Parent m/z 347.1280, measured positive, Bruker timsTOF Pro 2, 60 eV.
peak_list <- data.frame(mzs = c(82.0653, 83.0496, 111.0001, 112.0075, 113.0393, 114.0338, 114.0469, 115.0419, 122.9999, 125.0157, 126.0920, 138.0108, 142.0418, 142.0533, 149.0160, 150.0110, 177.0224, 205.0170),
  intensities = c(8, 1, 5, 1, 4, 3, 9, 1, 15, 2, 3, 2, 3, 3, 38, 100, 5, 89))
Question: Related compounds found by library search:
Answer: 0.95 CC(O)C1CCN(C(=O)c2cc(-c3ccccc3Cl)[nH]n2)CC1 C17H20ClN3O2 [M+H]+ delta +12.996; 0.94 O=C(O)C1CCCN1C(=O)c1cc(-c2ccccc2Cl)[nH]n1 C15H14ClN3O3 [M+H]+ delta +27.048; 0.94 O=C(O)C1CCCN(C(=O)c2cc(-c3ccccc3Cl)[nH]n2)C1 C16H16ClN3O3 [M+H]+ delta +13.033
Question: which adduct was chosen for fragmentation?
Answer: [M+H]+
Question: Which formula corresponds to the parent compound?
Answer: C17H19ClN4O2
Question: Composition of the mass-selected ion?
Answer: C17H20ClN4O2+
Question: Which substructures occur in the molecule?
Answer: amide; benzene ring; piperidine; pyrazole; aryl chloride
Question: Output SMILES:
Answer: NC(=O)CC1CCN(C(=O)c2cc(-c3ccccc3Cl)[nH]n2)CC1
Question: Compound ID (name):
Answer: 2-{1-[5-(2-chlorophenyl)-1H-pyrazole-3-carbonyl]piperidin-4-yl}acetamide
